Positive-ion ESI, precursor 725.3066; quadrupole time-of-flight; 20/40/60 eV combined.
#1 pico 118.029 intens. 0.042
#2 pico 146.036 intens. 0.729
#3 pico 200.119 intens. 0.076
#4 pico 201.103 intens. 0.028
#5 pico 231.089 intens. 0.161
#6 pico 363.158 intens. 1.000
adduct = [2M+H]+
formula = C19H18N6O2
smiles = N#CCc1ccc(NC(=O)CCCNC(=O)c2ccc3[nH]nnc3c2)cc1
